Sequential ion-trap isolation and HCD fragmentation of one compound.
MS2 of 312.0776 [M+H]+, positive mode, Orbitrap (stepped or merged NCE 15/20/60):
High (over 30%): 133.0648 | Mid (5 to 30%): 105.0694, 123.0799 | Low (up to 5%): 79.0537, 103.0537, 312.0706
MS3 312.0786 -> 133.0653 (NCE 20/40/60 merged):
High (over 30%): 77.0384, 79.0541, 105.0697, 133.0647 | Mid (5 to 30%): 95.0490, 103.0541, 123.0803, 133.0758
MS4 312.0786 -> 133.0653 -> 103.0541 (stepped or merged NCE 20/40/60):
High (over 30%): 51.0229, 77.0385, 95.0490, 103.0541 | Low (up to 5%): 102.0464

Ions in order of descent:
C18H15ClNO2+ -(C9H6ClNO)-> C9H9O+ -(CH2O)-> C8H7+
Formula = C18H14ClNO2
Name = 5-chloroquinolin-8-yl 3,4-dimethylbenzoate
Smiles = Cc1ccc(C(=O)Oc2ccc(Cl)c3cccnc23)cc1C
